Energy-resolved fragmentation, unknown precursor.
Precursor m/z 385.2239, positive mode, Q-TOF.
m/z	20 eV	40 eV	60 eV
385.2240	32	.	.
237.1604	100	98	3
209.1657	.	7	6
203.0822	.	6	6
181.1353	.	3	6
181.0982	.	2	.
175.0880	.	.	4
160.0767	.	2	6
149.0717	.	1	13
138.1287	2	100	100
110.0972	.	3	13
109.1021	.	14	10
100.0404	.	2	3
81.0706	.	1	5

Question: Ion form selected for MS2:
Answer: [M+H]+
Question: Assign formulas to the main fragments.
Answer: 149.0717 C8H9N2O+; 138.1287 C9H16N+; 110.0972 C7H12N+; 109.1021 C8H13+
Question: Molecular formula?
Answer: C21H28N4O3
Question: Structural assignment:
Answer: COc1ccc(-c2noc(CCC(=O)N3CCC4(CCNCC4)CC3)n2)cc1
